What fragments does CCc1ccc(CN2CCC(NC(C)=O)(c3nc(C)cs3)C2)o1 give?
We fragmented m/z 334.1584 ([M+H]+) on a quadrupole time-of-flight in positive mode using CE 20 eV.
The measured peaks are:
334.158:0.13 = C17H24N3O2S+;
228.099:0.03;
226.101:0.43 = C10H16N3OS+;
209.075:0.10 = C10H13N2OS+;
167.064:0.04 = C8H11N2S+;
109.065:1.00 = C7H9O+
